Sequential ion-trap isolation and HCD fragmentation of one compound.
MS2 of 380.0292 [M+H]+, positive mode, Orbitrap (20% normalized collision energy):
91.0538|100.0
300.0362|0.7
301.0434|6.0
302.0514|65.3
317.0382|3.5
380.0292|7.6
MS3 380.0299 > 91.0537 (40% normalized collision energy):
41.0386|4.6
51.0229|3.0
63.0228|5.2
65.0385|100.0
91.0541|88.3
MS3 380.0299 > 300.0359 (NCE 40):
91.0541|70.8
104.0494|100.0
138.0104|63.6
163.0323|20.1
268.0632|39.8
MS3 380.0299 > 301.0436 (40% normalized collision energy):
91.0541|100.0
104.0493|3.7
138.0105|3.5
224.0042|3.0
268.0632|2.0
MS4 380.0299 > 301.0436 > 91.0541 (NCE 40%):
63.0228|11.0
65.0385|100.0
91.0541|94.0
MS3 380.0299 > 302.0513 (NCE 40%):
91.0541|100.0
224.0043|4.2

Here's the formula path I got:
C16H15ClN3O2S2+ -(C9H8ClN3O2S2)-> C7H7+
C16H15ClN3O2S2+ -(CH4O2S)-> C15H11ClN3S+
C16H15ClN3O2S2+ -(CH3O2S)-> C15H12ClN3S+ -(C8H5ClN3S)-> C7H7+
C16H15ClN3O2S2+ -(CH2O2S)-> C15H13ClN3S+
State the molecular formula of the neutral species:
C16H14ClN3O2S2
Output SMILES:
c1cc(-c2nc(SCc3ccccc3)n(S(C)(=O)=O)n2)ccc1Cl
